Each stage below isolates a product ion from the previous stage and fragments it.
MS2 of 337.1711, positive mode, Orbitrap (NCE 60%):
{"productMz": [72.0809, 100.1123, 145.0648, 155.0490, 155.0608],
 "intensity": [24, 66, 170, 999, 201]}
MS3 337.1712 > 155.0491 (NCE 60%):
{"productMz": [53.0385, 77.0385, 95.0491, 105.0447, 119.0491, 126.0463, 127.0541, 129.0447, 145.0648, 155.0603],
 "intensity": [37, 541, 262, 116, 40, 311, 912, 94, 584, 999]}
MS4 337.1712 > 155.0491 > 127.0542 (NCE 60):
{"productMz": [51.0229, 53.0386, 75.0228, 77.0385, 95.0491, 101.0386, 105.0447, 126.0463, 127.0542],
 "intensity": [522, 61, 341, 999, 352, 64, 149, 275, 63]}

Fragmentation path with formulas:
C21H22FN2O+ -(C10H15FN2)-> C11H7O+ -(CO)-> C10H7+
1. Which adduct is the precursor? [M+H]+
2. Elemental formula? C21H21FN2O
3. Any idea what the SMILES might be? O=C(NCC(c1ccc(F)cc1)N(C)C)c1ccc2ccccc2c1
